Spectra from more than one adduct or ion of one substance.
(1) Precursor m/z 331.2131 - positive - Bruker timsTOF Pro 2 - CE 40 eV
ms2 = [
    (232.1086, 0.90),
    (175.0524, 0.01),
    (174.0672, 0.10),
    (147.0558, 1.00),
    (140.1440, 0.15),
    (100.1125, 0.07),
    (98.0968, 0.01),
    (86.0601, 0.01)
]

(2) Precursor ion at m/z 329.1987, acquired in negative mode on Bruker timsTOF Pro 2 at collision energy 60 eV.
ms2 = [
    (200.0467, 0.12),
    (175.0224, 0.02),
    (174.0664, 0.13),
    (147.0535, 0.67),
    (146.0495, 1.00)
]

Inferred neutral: 330.2058 from 331.2131 as [M+H]+, 330.2060 from 329.1987 as [M-H]-
Question: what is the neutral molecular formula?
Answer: C18H26N4O2
Question: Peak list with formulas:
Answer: from the [M+H]+ precursor, 232.1086 C12H14N3O2+; 174.0672 C9H8N3O+; 147.0558 C8H7N2O+; 140.1440 C9H18N+; 100.1125 C6H14N+
Question: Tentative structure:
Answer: CC1CCN(CC(C)NC(=O)Cc2ccc3[nH]c(=O)[nH]c3c2)CC1
